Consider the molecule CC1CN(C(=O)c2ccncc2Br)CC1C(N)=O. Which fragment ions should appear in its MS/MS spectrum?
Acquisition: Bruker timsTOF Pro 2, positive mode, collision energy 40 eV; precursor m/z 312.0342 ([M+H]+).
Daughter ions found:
strong (>30%): 157.9607
medium (5-30%): 312.0354 249.0031 189.1022 187.0876 185.9554 183.9404 173.0715 156.9530 155.9453 82.0659
weak (<5%): 188.0947
Collision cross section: 161.9
